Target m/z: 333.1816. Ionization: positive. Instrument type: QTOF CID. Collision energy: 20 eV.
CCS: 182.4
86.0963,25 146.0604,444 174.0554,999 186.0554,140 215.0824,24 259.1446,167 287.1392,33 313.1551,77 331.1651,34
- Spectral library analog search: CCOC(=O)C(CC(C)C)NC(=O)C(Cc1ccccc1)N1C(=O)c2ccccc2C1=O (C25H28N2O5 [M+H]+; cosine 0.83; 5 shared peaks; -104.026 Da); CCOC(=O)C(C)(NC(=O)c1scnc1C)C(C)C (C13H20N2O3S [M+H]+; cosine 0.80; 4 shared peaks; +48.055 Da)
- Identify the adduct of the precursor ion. [M+H]+
- Formula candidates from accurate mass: C18H24N2O4 (+2.2 ppm), C16H21FN6O (-5.3 ppm), C18H25ClN4 (-7.4 ppm); 35 CHNOPSFCl formulas within 10 ppm
- Deduce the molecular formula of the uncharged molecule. C18H24N2O4
- Which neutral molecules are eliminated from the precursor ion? C2H6O (ethanol) to 287.1392
- Proposed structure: CCOC(=O)C(C)(NC(=O)CN1Cc2ccccc2C1=O)C(C)C
